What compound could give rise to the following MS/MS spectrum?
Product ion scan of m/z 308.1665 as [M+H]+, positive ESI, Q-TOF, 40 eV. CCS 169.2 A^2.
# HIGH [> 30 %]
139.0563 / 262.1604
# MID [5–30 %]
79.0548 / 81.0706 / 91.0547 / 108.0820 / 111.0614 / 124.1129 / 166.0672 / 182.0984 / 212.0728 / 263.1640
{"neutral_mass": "307.1584", "formula": "C17H22FNO3", "smiles": "O=C(O)C1CC2CCCCC2N1CCOc1ccccc1F", "name": "1-[2-(2-fluorophenoxy)ethyl]-octahydro-1H-indole-2-carboxylic acid"}
